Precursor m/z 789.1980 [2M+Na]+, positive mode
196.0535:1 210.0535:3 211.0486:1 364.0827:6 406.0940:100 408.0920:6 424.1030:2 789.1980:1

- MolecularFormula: C20H18ClN3O3
- Structure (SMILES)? C1(c2nc(-c3ccc(OCC)c(Cl)c3)no2)Cc2ccccc2N1C(C)=O
- Which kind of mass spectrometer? Bruker timsTOF Pro 2
- Collision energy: 20/40/60 eV combined
- Collision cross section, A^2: 266.6
